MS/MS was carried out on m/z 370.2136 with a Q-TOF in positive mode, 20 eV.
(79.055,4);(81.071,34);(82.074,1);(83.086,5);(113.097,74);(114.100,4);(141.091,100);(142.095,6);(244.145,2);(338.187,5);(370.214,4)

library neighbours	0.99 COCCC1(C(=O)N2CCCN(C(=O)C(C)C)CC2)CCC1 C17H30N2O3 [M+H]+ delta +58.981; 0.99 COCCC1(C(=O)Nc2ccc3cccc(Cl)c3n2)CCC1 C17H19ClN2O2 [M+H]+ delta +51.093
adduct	[M+H]+
formula	C21H27N3O3
fragments	338.187 C20H24N3O2+; 141.091 C8H13O2+; 113.097 C7H13O+; 83.086 C6H11+; 81.071 C6H9+; 79.055 C6H7+
neutral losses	CH4O (methanol) to 338.187
groups	amide; methoxy; benzene ring; indole; piperazine
name	2-{4-[1-(2-methoxyethyl)cyclobutanecarbonyl]piperazine-1-carbonyl}-1H-indole
smiles	COCCC1(C(=O)N2CCN(C(=O)c3cc4ccccc4[nH]3)CC2)CCC1
